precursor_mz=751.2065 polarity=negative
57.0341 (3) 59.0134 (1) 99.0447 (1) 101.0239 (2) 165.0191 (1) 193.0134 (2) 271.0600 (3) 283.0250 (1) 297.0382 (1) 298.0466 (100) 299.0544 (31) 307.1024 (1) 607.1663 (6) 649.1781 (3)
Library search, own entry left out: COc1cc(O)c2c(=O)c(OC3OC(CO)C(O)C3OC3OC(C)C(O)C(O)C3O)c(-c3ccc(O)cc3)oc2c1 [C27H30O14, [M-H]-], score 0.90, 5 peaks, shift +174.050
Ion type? [M-H]-
Molecular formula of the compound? C34H40O19
Major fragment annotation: 607.1663 C28H31O15-, 299.0544 C16H11O6-, 298.0466 C16H10O6-
Determine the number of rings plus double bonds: 15
Structural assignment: COc1cc(O)c2c(=O)c(OC3OC(COC(=O)CC(C)(O)CC(=O)O)C(OC4OC(C)C(O)C(O)C4O)C(O)C3O)c(-c3ccc(O)cc3)oc2c1
Instrument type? Orbitrap ID-X
Which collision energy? NCE 30%
